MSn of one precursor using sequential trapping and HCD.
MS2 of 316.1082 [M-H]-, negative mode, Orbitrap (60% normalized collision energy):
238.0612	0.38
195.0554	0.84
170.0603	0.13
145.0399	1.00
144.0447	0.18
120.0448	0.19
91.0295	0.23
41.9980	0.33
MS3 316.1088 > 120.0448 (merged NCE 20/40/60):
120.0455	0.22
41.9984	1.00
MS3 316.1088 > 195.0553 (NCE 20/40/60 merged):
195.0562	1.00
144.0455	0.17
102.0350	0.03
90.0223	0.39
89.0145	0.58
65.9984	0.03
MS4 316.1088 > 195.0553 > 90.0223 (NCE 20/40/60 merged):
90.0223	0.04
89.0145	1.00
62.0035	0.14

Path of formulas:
C19H14N3O2- -(C12H8N2O)-> C7H6NO-
C19H14N3O2- -(C7H7NO)-> C12H7N2O- -(C7H5O)-> C5H2N2-
Candidate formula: C19H15N3O2
Identify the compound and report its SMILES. O=C(Nc1cccc(NC(=O)c2ccccc2)n1)c1ccccc1
What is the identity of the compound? N-(6-benzamidopyridin-2-yl)benzamide
